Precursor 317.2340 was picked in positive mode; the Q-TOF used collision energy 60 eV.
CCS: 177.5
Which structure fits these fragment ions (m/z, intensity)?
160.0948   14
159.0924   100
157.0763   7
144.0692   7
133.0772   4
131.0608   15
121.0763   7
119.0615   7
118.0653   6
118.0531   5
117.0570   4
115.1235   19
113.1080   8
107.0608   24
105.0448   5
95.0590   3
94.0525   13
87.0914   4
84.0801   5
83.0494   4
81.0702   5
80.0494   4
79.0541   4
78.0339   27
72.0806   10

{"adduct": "[M+H]+", "formula": "C18H28N4O", "smiles": "CCN1CCN(C(=O)CC2CCN(c3ccccn3)CC2)CC1", "name": "1-(4-ethylpiperazin-1-yl)-2-[1-(pyridin-2-yl)piperidin-4-yl]ethan-1-one"}
